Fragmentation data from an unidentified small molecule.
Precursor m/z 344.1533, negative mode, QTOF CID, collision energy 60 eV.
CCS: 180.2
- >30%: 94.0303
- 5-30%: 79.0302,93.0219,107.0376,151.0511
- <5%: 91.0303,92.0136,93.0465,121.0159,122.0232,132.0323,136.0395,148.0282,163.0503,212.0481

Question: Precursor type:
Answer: [M-H]-
Question: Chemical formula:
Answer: C17H20FN5O2
Question: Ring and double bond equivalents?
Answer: 10
Question: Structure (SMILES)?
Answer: N(C)(CC1CC(F)CN1Cc1cncnc1)C(=O)c1cccnc1O
